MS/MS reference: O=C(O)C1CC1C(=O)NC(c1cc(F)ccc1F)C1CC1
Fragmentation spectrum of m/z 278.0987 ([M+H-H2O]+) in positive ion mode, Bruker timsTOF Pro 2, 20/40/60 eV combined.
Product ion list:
94.030 55
101.020 41
107.030 53
112.040 68
119.029 45
124.039 310
127.036 999
145.046 29
147.061 50
151.035 72
152.044 58
167.067 544
278.094 38
Ion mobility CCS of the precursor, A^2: 162.4
